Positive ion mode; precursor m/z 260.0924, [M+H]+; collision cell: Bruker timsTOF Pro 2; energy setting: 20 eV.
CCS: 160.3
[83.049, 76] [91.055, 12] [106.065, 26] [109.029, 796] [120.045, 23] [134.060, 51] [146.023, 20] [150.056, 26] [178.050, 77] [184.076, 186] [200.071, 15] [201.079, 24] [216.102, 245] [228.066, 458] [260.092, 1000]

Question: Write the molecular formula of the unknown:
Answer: C14H13NO4
Question: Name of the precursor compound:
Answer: methyl 4-(3-methylfuran-2-amido)benzoate
Question: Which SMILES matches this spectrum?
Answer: COC(=O)c1ccc(NC(=O)c2occc2C)cc1
